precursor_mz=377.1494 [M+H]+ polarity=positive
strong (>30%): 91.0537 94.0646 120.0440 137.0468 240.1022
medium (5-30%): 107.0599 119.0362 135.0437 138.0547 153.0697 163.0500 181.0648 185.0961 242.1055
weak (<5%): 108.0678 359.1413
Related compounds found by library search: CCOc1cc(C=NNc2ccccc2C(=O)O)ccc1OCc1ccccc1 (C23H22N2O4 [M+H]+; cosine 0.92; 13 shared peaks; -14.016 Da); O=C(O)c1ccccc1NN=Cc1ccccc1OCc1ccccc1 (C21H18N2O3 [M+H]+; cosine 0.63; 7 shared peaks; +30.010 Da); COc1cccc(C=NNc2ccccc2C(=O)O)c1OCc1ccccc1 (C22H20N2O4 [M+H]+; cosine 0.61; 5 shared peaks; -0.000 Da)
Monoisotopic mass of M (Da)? 376.1423
What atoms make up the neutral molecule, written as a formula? C22H20N2O4
Identify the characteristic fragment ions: 91.0537 = benzyl/tropylium
Functional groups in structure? carboxylic acid; methoxy; aniline nitrogen; benzene ring
Structure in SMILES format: c1cccc(C(=O)O)c1NN=Cc1ccc(OCc2ccccc2)c(OC)c1
MS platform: Orbitrap ID-X
CE: NCE 30
